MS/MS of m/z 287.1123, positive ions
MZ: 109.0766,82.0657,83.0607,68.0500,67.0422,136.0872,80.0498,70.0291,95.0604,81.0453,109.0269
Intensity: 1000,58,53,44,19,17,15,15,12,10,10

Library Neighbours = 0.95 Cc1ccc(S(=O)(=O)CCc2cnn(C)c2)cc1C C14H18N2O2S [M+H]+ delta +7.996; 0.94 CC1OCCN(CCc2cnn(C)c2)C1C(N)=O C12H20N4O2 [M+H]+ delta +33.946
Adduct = [M+H]+
Neutral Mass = 286.1041
Formula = C12H13F3N4O
Fragments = 83.0607 C4H7N2+
Groups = pyrazole; trifluoromethyl
Smiles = CC(c1cnn(C)c1)c1nc(C2(C(F)(F)F)CC2)no1
Name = 5-[1-(1-methyl-1H-pyrazol-4-yl)ethyl]-3-[1-(trifluoromethyl)cyclopropyl]-1,2,4-oxadiazole
Instrument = Bruker timsTOF Pro 2
Collision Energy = 40 eV
Ccs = 166.0
